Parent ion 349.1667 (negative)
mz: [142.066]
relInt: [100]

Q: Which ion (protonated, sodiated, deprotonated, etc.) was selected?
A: [M-H]-
Q: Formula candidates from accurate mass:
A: C16H27FO7 (-0.3 ppm), C20H22N4O2 (-0.9 ppm), C10H23FN10OS (-6.1 ppm), C12H26F4N4OS (-6.8 ppm), C20H27FO2S (+6.8 ppm); 44 CHNOPSFCl formulas within 10 ppm
Q: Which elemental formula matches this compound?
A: C20H22N4O2
Q: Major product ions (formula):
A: 142.066 C10H8N-
Q: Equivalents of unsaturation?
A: 12
Q: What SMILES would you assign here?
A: O=C(NC1CC(Cn2cccn2)CC1O)c1c[nH]cc1-c1ccccc1
Q: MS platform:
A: Bruker timsTOF Pro 2
Q: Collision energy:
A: 60 eV
Q: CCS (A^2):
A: 203.4
